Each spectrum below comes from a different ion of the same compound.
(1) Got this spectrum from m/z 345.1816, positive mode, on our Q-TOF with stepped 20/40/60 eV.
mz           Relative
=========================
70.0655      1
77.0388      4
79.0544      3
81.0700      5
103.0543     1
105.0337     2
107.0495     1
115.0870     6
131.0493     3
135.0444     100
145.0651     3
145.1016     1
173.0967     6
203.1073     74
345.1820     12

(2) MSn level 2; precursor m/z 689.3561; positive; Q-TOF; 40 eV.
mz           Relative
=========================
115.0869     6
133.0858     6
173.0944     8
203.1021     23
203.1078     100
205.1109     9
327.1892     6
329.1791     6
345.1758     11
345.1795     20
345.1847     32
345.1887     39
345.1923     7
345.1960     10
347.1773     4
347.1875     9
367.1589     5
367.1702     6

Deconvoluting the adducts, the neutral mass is 344.1743 from 345.1816 as [M+H]+, 344.1744 from 689.3561 as [2M+H]+.
formula: C19H24N2O4
fragments: from the [M+H]+ precursor, 203.1073 C13H15O2+, 173.0967 C12H13O+, 135.0444 C8H7O2+, 115.0870 C5H11N2O+, 81.0700 C6H9+
smiles: O=C1NCCCC1NC(=O)C1(c2ccc3c(c2)OCO3)CCCCC1
